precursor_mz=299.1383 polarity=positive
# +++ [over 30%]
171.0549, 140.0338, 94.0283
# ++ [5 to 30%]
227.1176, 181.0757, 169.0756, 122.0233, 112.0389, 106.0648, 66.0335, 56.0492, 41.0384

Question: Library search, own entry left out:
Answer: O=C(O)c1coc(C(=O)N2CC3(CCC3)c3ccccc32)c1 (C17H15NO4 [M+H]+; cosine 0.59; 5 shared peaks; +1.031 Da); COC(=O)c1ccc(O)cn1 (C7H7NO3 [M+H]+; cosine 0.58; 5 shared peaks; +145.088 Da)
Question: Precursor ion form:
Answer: [M+H]+
Question: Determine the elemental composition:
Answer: C17H18N2O3
Question: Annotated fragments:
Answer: 227.1176 C14H15N2O+; 181.0757 C12H9N2+; 169.0756 C11H9N2+; 122.0233 C6H4NO2+; 106.0648 C7H8N+; 94.0283 C5H4NO+; 41.0384 C3H5+
Question: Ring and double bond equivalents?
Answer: 10
Question: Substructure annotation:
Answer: carboxylic acid; amide; benzene ring; pyridine
Question: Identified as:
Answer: 6-[butyl(phenyl)carbamoyl]pyridine-2-carboxylic acid
Question: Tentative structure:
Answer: CCCCN(C(=O)c1cccc(C(=O)O)n1)c1ccccc1
Question: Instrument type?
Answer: Orbitrap ID-X
Question: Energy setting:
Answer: 60% (normalized)
